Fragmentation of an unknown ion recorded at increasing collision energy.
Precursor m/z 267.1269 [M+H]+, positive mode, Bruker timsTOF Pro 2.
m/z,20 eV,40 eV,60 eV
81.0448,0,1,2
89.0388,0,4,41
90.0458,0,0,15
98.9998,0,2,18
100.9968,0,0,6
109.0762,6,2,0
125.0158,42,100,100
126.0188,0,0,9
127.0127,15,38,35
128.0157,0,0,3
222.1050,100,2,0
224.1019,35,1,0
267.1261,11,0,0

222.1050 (C13H17ClN+) rules the low-energy spectrum, and 125.0158 (C7H6Cl+) rules the high-energy one.
Q: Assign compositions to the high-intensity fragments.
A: 222.1050 C13H17ClN+; 125.0158 C7H6Cl+; 89.0388 C7H5+
Q: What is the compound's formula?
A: C14H19ClN2O
Q: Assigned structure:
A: NC(=O)C1(NCc2ccc(Cl)cc2)CCCCC1
